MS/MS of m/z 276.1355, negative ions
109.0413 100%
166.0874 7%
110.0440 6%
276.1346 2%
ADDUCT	[M-H]-
CANDIDATE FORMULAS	C14H19N3O3 (+0.5 ppm), C12H21F2N3S (+1.3 ppm), C11H20FN3O4 (-3.6 ppm), C14H19F4N (-9.3 ppm); 12 CHNOPSFCl formulas within 10 ppm
FORMULA	C14H19N3O3
FRAGMENTS	166.0874 C9H12NO2-; 109.0413 C5H5N2O-
SMILES	O=C(CNC(=O)C1CCCCC1)Nc1ncccc1O
INSTRUMENT	Bruker timsTOF Pro 2
COLLISION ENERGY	stepped 20/40/60 eV
CCS	169.7
